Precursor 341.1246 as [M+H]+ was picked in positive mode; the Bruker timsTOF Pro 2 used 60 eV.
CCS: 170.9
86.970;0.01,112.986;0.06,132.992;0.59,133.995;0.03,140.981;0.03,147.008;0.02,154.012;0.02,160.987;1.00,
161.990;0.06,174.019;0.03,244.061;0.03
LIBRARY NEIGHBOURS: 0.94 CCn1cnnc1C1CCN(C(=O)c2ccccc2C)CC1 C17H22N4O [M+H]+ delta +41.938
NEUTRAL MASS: 340.1169
FORMULA: C15H18F2N4OS
FRAGMENTS: 160.987 C6H3F2OS+, 140.981 C6H2FOS+, 132.992 C5H3F2S+, 112.986 C5H2FS+
SMILES: Cc1nc(C)n(CC2CCCN2C(=O)c2ccsc2C(F)F)n1
NAME: 1-{[(2S)-1-[2-(difluoromethyl)thiophene-3-carbonyl]pyrrolidin-2-yl]methyl}-3,5-dimethyl-1H-1,2,4-triazole
